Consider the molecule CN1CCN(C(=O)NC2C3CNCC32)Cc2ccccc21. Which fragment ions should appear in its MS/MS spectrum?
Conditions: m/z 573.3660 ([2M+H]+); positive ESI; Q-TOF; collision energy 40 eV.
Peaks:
125.0718 = 25 = C6H9N2O+; 146.0974 = 8 = C10H12N+; 163.1236 = 100 = C10H15N2+; 175.1239 = 12 = C11H15N2+; 189.1032 = 28 = C11H13N2O+; 258.1604 = 4 = C15H20N3O+; 287.1871 = 7 = C16H23N4O+
Collision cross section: 237.7
